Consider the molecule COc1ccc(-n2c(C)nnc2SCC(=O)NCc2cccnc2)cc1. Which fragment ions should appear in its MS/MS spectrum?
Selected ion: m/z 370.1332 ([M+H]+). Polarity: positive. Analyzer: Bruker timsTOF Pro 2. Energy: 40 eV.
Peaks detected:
	262.065/100
	234.070/30
	69.045/17
	165.025/16
	107.061/16
	190.098/15
	92.050/12
	181.043/8
	222.071/7
	220.055/6
	193.044/3
	179.028/3
	219.048/2
CCS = 185.9
